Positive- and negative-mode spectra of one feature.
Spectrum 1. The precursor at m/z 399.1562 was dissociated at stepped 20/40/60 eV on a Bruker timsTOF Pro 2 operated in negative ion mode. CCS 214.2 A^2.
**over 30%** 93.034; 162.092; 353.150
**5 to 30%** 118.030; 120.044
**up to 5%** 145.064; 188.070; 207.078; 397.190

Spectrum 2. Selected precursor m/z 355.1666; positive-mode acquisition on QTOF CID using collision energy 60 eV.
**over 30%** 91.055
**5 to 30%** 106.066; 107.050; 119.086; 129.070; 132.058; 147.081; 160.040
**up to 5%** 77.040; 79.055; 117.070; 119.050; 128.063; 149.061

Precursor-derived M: 354.1580 from 399.1562 as [M+HCOO]-, 354.1593 from 355.1666 as [M+H]+.
1. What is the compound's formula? C20H22N2O4
2. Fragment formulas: from the [M+H]+ precursor, 147.081 C10H11O+; 132.058 C9H8O+; 119.086 C9H11+; 107.050 C7H7O+; 91.055 C7H7+
3. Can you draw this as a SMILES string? COC(=O)c1cccc(CNC(=O)NC2CC(C)Oc3ccccc32)c1
4. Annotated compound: methyl 3-[({[(2R,4R)-2-methyl-3,4-dihydro-2H-1-benzopyran-4-yl]carbamoyl}amino)methyl]benzoate
